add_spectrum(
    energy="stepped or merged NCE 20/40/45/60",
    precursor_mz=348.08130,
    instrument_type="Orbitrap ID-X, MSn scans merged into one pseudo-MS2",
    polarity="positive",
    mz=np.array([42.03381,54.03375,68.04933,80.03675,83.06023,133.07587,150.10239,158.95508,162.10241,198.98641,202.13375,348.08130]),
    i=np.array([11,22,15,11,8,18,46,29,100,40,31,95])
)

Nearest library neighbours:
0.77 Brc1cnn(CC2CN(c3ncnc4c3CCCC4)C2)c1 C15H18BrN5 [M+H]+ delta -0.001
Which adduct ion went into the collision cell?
[M+H]+
What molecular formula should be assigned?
C15H18BrN5
Connectivity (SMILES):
Cc1cc(N2CC(Cn3cc(Br)cn3)C2)nc(C2CC2)n1
